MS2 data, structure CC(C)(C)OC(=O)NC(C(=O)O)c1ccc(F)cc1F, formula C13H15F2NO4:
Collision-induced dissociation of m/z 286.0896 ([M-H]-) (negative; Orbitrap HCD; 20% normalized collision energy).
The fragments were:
41.998 3
113.020 5
120.025 4
136.020 2
138.035 6
140.031 3
148.020 14
166.030 2
168.026 100
212.016 2
242.099 32
